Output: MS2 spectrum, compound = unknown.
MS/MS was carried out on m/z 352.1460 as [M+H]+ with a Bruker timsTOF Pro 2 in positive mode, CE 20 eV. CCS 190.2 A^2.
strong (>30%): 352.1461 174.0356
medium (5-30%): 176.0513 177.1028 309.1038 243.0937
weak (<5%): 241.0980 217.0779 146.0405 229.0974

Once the [M+H]+ adduct is accounted for, M = 352.1460 - 1.0073 = 351.1387 Da.
Taking C20H18FN3O2 from the 65 candidates at 10 ppm (+1.2 ppm error, RDBE 13).
Working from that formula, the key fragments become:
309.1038 C18H14FN2O2+, loss of C2H5N
243.0937 C14H12FN2O+, loss of C6H7NO
177.1028 C10H13N2O+, loss of C10H6FNO
176.0513 C10H7FNO+, loss of C10H12N2O
174.0356 C10H5FNO+, loss of C10H14N2O
Fragments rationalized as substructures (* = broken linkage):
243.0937 *CCN(CC*)C(=O)c1cnc2ccc(F)cc2c1
177.1028 *N1CCN(c2ccccc2O)CC1
176.0513 *C(=O)c1cnc2ccc(F)cc2c1
174.0356 *C(=O)c1cnc2ccc(F)cc2c1
Matched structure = 2-[4-(6-fluoroquinoline-3-carbonyl)piperazin-1-yl]phenol, C20H18FN3O2, O=C(c1cnc2ccc(F)cc2c1)N1CCN(c2ccccc2O)CC1
